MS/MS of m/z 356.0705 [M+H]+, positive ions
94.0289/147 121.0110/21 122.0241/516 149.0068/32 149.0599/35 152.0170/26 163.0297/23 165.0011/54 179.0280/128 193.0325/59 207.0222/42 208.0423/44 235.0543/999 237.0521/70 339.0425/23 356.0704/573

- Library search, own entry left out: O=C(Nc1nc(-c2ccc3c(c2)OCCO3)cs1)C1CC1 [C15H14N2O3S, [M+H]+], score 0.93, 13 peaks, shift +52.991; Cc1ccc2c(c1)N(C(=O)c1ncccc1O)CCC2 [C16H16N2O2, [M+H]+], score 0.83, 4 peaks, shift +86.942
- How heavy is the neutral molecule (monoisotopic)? 355.0627
- Molecular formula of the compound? C17H13N3O4S
- Which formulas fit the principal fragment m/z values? 235.0543 C11H11N2O2S+, 207.0222 C9H7N2O2S+, 179.0280 C8H7N2OS+, 122.0241 C6H4NO2+, 94.0289 C5H4NO+
- From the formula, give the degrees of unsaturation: 13
- Deduced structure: O=C(Nc1nc(-c2ccc3c(c2)OCCO3)cs1)c1ccc(=O)[nH]c1
- Which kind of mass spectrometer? Bruker timsTOF Pro 2
- Which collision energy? stepped 20/40/60 eV
- Collision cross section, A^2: 185.5
